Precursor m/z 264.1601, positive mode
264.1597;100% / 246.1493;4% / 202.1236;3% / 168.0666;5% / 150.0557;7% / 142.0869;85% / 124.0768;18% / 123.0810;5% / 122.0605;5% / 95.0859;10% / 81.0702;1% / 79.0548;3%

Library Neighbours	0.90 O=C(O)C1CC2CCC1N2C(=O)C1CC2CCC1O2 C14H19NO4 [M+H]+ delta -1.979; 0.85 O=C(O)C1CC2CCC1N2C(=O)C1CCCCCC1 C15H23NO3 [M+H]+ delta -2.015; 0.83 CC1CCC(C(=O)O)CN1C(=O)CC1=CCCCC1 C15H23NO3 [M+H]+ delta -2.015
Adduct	[M+H]+
Candidate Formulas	C15H21NO3 (+2.6 ppm), C10H22ClN5O (+5.8 ppm), C9H22N5O2P (+6.5 ppm), C13H18FN5 (-6.8 ppm), C8H18FN7O2 (+8.4 ppm); 8 CHNOPSFCl formulas within 10 ppm
Formula	C15H21NO3
Precursor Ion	C15H22NO3+
Groups	carboxylic acid; amide; pyrrolidine
Smiles	O=C(O)C1CC2CCC1N2C(=O)CC1=CCCCC1
Name	7-[2-(cyclohex-1-en-1-yl)acetyl]-7-azabicyclo[2.2.1]heptane-2-carboxylic acid
Instrument	Bruker timsTOF Pro 2
Collision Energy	20 eV
Ccs	160.2
